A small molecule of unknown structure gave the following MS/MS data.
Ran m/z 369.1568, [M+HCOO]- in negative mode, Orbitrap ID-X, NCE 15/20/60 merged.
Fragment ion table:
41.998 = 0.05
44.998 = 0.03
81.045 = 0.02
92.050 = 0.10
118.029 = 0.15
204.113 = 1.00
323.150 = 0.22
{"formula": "C18H20N4O2", "name": "1,4-Piperazinedicarboxanilide", "smiles": "O=C(Nc1ccccc1)N1CCN(C(=O)Nc2ccccc2)CC1"}
